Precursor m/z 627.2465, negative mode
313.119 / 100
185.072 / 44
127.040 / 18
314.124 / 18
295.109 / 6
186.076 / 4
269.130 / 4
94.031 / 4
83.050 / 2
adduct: [2M-H]-
formula: C17H18N2O4
fragments: 313.119 C17H17N2O4-, 295.109 C17H15N2O3-, 269.130 C16H17N2O2-, 185.072 C11H9N2O-, 127.040 C6H7O3-, 94.031 C5H4NO-
groups: carboxylic acid, amide, benzene ring, pyridine
smiles: CC(C)(CC(=O)Nc1cccc(Oc2ccncc2)c1)C(=O)O
name: 2,2-dimethyl-3-{[3-(pyridin-4-yloxy)phenyl]carbamoyl}propanoic acid
instrument: Bruker timsTOF Pro 2
collision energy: stepped 20/40/60 eV
ccs: 248.1
